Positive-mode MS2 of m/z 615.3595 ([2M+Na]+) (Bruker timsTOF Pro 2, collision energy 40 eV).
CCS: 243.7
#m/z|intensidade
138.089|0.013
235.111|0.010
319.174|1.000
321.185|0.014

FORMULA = C14H24N4O3
FRAGMENTS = 319.174 C14H24N4NaO3+
SMILES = CC(C)c1noc(CCNC(=O)N2CC(C)C(CO)C2)n1
